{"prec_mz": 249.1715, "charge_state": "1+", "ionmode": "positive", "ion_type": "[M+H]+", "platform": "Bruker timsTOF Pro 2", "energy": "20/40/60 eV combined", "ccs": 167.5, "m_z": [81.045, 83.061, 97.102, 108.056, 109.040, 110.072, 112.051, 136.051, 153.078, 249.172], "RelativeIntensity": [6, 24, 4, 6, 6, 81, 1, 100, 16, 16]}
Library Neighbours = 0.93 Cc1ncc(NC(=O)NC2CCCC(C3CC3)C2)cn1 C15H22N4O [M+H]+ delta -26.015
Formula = C13H20N4O
Fragments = 153.078 C6H9N4O+; 136.051 C6H6N3O+; 110.072 C5H8N3+; 108.056 C5H6N3+; 97.102 C7H13+; 83.061 C4H7N2+; 81.045 C4H5N2+
Groups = urea, pyrimidine
Smiles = C1(C(C)(C)NC(=O)Nc2cnc(C)nc2)CCC1
